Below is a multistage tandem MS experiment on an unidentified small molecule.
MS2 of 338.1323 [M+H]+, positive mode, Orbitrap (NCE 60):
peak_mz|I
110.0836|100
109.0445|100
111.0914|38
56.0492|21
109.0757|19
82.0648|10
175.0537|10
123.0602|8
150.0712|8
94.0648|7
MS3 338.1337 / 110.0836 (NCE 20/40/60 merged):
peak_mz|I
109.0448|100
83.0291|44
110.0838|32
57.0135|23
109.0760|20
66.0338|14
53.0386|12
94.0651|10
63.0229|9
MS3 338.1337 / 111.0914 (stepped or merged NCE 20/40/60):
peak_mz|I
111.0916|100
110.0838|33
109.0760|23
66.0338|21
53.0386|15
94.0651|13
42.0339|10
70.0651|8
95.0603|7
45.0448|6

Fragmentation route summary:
C16H21FN3O2S+, minus C10H11FNO2S gives C6H10N2+
C16H21FN3O2S+, minus C10H10FNO2S gives C6H11N2+
{"formula": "C16H20FN3O2S", "smiles": "Cc1nn(C)c(C)c1S(=O)(=O)N(Cc1ccccc1F)C1CC1"}
